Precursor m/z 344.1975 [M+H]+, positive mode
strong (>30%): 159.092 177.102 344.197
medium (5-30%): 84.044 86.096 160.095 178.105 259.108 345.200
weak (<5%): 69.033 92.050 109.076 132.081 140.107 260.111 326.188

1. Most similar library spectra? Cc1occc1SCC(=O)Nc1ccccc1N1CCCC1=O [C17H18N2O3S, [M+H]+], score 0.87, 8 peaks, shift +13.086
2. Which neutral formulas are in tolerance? C14H28F3N3OS (-0.9 ppm), C19H25N3O3 (+1.8 ppm), C15H31ClFNO4 (-6.8 ppm), C14H23F2N7O (-8.7 ppm); 40 CHNOPSFCl formulas within 10 ppm
3. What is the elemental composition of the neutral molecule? C19H25N3O3
4. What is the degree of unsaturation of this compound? 9
5. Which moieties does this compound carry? amide, lactam, benzene ring
6. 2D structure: CC(C)CN1CC(C(=O)Nc2ccccc2N2CCCC2=O)CC1=O
7. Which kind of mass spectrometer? Bruker timsTOF Pro 2
8. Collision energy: stepped 20/40/60 eV
9. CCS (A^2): 175.8
